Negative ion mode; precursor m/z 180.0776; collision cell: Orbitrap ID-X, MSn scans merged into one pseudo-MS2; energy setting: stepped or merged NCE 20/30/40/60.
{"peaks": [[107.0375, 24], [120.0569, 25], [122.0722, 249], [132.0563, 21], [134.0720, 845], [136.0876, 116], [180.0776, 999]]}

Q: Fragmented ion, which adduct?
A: [M-H]-
Q: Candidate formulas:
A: C8H11N3O2 (-1.4 ppm)
Q: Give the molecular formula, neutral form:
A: C8H11N3O2
Q: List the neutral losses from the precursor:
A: CO2 (carbon dioxide) to 136.0876; CH2O2 (formic acid (or H2O + CO)) to 134.0720
Q: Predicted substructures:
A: carboxylic acid
Q: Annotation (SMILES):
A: C1CCCc2nnn(CC(=O)O)c21
